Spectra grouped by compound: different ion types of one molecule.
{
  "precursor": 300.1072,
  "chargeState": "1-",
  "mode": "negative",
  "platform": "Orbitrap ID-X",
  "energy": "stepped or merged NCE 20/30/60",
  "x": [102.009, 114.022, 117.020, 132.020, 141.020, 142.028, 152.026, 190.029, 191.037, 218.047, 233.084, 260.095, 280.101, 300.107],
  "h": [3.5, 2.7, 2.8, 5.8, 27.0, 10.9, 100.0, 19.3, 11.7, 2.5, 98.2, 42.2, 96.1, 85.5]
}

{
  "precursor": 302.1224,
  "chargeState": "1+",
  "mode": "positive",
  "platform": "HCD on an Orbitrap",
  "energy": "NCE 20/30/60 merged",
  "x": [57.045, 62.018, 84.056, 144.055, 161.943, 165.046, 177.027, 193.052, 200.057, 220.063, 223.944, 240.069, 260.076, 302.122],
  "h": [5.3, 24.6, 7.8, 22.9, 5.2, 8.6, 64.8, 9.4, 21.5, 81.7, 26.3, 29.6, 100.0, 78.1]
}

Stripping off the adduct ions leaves 301.1145 from 300.1072 as [M-H]-, 301.1151 from 302.1224 as [M+H]+.
{"formula": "C12H14F3N5O", "fragments": "from the [M-H]- precursor, 280.101 C12H12F2N5O-; 260.095 C12H11FN5O-; 102.009 C5N3-", "smiles": "Cc1[nH]nc(C(F)(F)F)c1C(=O)Nc1cnn(C(C)C)c1"}
